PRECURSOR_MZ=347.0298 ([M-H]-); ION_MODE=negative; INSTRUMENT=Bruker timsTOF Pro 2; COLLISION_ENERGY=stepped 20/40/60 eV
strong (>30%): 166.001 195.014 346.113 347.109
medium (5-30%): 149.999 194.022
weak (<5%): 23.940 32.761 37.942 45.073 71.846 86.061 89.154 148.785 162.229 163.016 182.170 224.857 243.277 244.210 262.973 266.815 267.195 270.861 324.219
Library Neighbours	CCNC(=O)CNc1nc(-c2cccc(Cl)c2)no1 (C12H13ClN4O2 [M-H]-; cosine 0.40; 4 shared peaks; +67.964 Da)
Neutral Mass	348.0369
Formula	C13H17ClN2O3S2
Fragments	166.001 C4H8NO2S2-
Smiles	O=C(NCCS(=O)(=O)N1CCSCC1)c1ccc(Cl)cc1
Name	4-chloro-N-[2-(thiomorpholine-4-sulfonyl)ethyl]benzamide
